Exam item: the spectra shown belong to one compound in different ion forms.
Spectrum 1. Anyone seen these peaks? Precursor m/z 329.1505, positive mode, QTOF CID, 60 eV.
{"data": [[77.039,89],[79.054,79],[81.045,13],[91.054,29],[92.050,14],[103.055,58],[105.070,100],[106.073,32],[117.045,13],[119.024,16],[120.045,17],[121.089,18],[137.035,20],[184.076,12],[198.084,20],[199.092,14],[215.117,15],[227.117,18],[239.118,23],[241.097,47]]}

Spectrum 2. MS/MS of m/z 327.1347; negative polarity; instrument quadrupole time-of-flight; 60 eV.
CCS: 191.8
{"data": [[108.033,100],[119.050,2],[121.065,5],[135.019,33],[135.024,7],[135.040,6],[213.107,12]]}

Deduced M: 328.1432 from 329.1505 as [M+H]+, 328.1420 from 327.1347 as [M-H]-.
Question: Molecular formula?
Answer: C18H20N2O4
Question: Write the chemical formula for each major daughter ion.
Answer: from the [M-H]- precursor, 135.019 C6H3N2O2-, 121.065 C8H9O-, 108.033 C5H4N2O-
Question: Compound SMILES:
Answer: Cc1ccc(Oc2ccc(NC(=O)C3COCCO3)cn2)cc1C
